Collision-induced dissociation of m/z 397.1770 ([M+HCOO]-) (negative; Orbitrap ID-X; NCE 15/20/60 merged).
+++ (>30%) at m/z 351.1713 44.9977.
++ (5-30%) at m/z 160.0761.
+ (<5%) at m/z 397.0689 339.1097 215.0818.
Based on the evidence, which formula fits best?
C21H24N2O3
Substructure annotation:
amide, alcohol, benzene ring
SMILES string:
C1CN(C(C)=O)c2ccc(C(=O)NCC(O)c3cc(C)cc(C)c3)cc21
